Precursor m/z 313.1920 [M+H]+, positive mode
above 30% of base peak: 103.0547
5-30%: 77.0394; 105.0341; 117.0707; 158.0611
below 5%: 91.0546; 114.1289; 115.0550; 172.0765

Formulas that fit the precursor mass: C14H27F3N2S (+0.1 ppm), C19H24N2O2 (+3.0 ppm), C14H24F4N2O (+7.2 ppm), C14H22F2N6 (-8.6 ppm); 26 CHNOPSFCl formulas within 10 ppm. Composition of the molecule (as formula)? C19H24N2O2. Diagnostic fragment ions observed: 77.0394 = phenyl. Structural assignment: c1ccccc1-c1cnc(CCC(=O)N2CC(C)(C)CC2C)o1. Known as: 3-(5-phenyl-1,3-oxazol-2-yl)-1-(2,4,4-trimethylpyrrolidin-1-yl)propan-1-one. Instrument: Bruker timsTOF Pro 2. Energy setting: 60 eV.
